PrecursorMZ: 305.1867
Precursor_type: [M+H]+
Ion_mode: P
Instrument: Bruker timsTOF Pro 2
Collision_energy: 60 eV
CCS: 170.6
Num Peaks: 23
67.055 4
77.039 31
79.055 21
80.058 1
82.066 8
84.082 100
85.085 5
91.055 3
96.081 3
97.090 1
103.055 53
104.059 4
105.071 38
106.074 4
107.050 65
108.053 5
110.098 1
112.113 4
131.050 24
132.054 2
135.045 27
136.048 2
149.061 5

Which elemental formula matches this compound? C17H24N2O3. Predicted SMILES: CN(C)CC1(NC(=O)CCc2ccc(C(=O)O)cc2)CCC1.
